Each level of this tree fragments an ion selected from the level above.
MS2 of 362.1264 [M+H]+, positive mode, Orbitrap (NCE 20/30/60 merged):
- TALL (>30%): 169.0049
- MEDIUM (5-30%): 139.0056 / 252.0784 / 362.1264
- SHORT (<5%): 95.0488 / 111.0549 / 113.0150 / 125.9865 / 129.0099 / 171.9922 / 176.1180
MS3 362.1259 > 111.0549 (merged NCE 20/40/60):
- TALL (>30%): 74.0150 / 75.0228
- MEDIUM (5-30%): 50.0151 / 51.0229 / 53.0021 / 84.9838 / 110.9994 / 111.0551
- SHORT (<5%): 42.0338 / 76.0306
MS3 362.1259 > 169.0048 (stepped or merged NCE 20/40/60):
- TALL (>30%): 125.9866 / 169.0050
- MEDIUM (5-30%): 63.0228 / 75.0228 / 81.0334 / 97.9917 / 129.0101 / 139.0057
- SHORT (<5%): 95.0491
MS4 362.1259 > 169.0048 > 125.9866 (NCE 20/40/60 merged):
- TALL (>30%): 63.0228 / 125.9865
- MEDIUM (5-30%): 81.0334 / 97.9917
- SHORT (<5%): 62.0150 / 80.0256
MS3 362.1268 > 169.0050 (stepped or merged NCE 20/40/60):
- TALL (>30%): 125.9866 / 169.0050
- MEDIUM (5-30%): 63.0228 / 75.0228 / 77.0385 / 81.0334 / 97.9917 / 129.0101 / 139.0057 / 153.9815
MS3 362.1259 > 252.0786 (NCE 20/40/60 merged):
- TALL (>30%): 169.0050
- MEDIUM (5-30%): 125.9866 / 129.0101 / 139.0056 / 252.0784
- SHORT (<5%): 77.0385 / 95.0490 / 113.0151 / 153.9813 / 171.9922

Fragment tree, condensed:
C18H21ClN3O3+ -(C13H14ClNO2)-> C5H7N2O+
C18H21ClN3O3+ -(C10H15N3O)-> C8H6ClO2+ -(C2H3O)-> C6H3ClO+
C18H21ClN3O3+ -(C5H6N2O)-> C13H15ClNO2+
Q: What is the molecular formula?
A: C18H20ClN3O3
Q: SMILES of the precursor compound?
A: COc1ccc(Cl)cc1C(=O)N1CCC(COc2ccc(C)nn2)C1
